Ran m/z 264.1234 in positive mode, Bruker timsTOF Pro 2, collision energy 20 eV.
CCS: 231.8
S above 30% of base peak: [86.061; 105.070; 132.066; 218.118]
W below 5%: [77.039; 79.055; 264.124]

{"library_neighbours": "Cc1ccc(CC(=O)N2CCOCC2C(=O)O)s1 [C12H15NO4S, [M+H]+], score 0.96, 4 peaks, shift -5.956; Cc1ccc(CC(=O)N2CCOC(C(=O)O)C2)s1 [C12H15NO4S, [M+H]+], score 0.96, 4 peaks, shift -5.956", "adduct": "[M+H]+", "candidate_formulas": "C14H17NO4 (+1.4 ppm), C9H18ClN5O2 (+4.6 ppm), C7H14FN7O3 (+7.3 ppm), C12H14FN5O (-8.0 ppm); 14 CHNOPSFCl formulas within 10 ppm", "formula": "C14H17NO4", "rdbe": "7", "groups": "carboxylic acid; amide; benzene ring", "smiles": "c1cc(CC(=O)NC2CCOC2C(=O)O)ccc1C"}
